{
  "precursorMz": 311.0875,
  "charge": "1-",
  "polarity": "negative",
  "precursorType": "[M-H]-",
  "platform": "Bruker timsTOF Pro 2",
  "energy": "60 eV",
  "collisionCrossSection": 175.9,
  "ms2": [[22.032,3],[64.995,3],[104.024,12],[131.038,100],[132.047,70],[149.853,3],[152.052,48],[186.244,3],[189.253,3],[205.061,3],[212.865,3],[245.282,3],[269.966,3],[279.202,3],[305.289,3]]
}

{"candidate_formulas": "C12H11F3N6O (+0.4 ppm), C14H17FN2O3S (+1.2 ppm), C15H18FO4P (+6.7 ppm); 57 CHNOPSFCl formulas within 10 ppm", "formula": "C14H17FN2O3S", "precursor_ion": "C14H16FN2O3S-", "fragments": "152.052 C8H7FNO-; 131.038 C8H5NO-", "smiles": "C#CC(C)(CC)NS(=O)(=O)c1ccc(F)c(NC(C)=O)c1"}
